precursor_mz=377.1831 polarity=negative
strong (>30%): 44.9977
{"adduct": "[M+HCOO]-", "neutral_mass": "332.1848", "formula": "C17H24N4O3", "groups": "amide, morpholine, pyrazole", "smiles": "O=C(c1cnn2c1CC(CNC(C)=O)CC2)N1CCOCC12CC2", "instrument": "Orbitrap ID-X", "collision_energy": "NCE 20"}
